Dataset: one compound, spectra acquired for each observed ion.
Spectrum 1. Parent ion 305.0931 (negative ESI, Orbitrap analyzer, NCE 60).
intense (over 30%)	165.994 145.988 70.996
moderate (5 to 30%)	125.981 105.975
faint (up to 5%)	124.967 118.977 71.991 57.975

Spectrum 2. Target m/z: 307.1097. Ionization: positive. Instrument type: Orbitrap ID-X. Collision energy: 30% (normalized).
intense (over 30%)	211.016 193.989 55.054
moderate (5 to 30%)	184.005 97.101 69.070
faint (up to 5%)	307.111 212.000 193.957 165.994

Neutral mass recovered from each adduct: 306.1004 from 305.0931 as [M-H]-; 306.1024 from 307.1097 as [M+H]+.
- What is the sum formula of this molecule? C13H17F3N2OS
- Fragment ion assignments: from the [M-H]- precursor, 165.994 C5H3F3NS-, 145.988 C5H2F2NS-, 125.981 C5HFNS-, 118.977 C4HF2S-, 105.975 C5NS-
- Please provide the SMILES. CCC1(CNC(=O)Cc2nc(C(F)(F)F)cs2)CCC1
